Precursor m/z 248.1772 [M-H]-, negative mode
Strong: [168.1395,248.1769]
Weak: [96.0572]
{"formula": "C14H23N3O", "name": "N-[(1H-imidazol-2-yl)methyl]-3,3,5-trimethylcyclohexane-1-carboxamide", "smiles": "CC1CC(C(=O)NCc2ncc[nH]2)CC(C)(C)C1", "instrument": "Bruker timsTOF Pro 2", "collision_energy": "20/40/60 eV combined", "ccs": "170.6"}
